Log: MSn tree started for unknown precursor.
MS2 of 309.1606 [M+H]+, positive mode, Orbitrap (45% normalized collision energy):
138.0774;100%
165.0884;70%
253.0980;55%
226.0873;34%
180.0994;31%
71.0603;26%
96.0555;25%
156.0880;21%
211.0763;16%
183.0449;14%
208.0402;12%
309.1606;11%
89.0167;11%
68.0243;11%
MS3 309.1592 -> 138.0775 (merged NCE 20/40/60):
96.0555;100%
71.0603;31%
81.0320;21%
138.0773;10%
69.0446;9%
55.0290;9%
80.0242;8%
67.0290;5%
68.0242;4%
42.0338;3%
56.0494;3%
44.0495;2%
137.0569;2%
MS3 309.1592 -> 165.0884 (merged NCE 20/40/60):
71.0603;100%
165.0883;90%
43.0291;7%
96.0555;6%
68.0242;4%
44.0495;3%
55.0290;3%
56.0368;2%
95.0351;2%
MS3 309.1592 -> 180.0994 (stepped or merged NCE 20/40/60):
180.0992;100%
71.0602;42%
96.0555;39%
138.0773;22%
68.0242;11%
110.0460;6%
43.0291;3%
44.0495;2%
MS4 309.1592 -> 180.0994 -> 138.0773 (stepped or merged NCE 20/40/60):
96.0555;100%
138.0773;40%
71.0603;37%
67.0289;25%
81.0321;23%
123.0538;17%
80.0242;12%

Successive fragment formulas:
C12H21N8S+ -(C7H13N3S)-> C5H8N5+
{"formula": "C12H20N8S", "name": "N4-(BUTAN-2-YL)-N2,N2-DIMETHYL-6-[3-(METHYLSULFANYL)-1H-1,2,4-TRIAZOL-1-YL]-1,3,5-TRIAZINE-2,4-DIAMINE", "smiles": "CCC(C)Nc1nc(N(C)C)nc(-n2cnc(SC)n2)n1"}
